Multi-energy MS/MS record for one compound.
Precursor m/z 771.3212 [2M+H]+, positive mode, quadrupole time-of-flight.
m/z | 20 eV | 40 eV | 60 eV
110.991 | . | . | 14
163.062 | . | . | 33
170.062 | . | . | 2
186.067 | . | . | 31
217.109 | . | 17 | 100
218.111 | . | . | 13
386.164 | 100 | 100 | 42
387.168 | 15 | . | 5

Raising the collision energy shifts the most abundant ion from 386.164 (C19H24N5O2S+) to 217.109 (C11H13N4O+).
Q: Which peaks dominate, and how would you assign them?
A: 386.164 C19H24N5O2S+; 217.109 C11H13N4O+; 186.067 C10H8N3O+; 163.062 C7H7N4O+; 110.991 C5H3OS+
Q: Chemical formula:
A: C19H23N5O2S
Q: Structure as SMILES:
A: CCCN(C(=O)c1cccs1)C1CCN(c2ncnc3onc(C)c23)CC1
Q: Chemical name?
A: N-(1-{3-methyl-[1,2]oxazolo[5,4-d]pyrimidin-4-yl}piperidin-4-yl)-N-propylthiophene-2-carboxamide
